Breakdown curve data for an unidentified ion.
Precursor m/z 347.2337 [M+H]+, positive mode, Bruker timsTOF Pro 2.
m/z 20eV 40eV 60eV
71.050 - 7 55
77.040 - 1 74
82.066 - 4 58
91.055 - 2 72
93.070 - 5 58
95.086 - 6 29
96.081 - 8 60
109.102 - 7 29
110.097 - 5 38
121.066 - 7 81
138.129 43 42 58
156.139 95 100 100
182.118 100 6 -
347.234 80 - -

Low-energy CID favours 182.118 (C10H16NO2+), whereas high-energy CID favours 156.139 (C9H18NO+).
1. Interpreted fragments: 182.118 C10H16NO2+, 156.139 C9H18NO+, 138.129 C9H16N+, 121.066 C8H9O+, 110.097 C7H12N+, 109.102 C8H13+, 96.081 C6H10N+, 95.086 C7H11+
2. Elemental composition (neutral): C20H30N2O3
3. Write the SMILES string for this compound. CCOc1cccc(CCNC(=O)N2CCC(C3CCCO3)CC2)c1
4. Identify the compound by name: N-[2-(3-ethoxyphenyl)ethyl]-4-(oxolan-2-yl)piperidine-1-carboxamide
